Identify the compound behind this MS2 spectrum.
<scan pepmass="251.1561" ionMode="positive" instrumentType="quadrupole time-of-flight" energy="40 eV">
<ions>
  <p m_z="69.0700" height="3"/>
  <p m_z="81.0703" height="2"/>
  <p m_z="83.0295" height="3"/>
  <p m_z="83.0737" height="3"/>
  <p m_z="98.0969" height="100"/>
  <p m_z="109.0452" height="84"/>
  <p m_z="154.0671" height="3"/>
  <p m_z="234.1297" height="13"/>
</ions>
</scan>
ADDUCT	[M+H]+
NEUTRAL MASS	250.1481
PRECURSOR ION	C14H20FN2O+
FRAGMENTS	234.1297 C14H17FNO+, 109.0452 C7H6F+, 98.0969 C6H12N+
NEUTRAL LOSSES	H3N (ammonia) to 234.1297
DIAGNOSTIC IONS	109.0452 = fluorobenzyl
FORMULA	C14H19FN2O
RDBE	6
GROUPS	amide, secondary amine, benzene ring, piperidine, aryl fluoride
SMILES	CC1CCNCC1NC(=O)Cc1ccccc1F
